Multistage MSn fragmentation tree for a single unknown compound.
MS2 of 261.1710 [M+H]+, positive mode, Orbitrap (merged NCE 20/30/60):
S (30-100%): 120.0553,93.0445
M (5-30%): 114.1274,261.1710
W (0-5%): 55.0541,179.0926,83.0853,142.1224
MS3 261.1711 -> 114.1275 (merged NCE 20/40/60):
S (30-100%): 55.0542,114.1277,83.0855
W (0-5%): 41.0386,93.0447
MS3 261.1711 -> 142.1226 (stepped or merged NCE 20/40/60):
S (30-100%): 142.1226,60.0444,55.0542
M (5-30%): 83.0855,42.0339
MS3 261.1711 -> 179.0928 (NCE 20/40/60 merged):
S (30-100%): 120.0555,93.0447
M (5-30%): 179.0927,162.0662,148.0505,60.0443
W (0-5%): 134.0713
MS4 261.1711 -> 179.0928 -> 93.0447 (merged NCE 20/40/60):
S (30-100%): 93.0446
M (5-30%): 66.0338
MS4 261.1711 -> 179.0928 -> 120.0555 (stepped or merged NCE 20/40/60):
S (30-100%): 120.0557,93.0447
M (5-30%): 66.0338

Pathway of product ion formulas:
C14H21N4O+ -(C7H5N3O)-> C7H16N+
C14H21N4O+ -(C6H5N3)-> C8H16NO+
C14H21N4O+ -(C6H10)-> C8H11N4O+ -(C3H6N2O)-> C5H5N2+
C14H21N4O+ -(C6H10)-> C8H11N4O+ -(C2H5NO)-> C6H6N3+
Assigned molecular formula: C14H20N4O
Any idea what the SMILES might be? CN(C(=O)C1NCc2ncncc21)C1CCCCC1
